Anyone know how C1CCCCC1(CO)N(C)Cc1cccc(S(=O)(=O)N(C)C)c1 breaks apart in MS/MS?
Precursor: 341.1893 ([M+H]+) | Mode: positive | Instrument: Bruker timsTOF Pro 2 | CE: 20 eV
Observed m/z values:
high, > 30 %:
229.1011 [C10H17N2O2S+]
mid, 5–30 %:
341.1898 [C17H29N2O3S+] 231.0974 198.0587 [C9H12NO2S+]
low, ≤ 5 %:
200.0633 95.0859 [C7H11+]
CCS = 184.8
